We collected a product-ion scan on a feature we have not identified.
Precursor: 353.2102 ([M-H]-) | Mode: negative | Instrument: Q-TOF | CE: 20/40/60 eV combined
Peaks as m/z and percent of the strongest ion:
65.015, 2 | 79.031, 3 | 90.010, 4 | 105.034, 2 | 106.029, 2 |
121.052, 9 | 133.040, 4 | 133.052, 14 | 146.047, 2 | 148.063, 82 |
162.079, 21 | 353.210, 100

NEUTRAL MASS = 354.2168
FRAGMENTS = 162.079 C7H8N5-; 148.063 C6H6N5-; 133.052 C6H5N4-; 121.052 C5H5N4-
FORMULA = C19H26N6O
GROUPS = methoxy; aniline nitrogen; benzene ring; pyrazole; pyrimidine
SMILES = COc1cccc(NC(CNc2ncnc3c2cnn3C)C(C)(C)C)c1
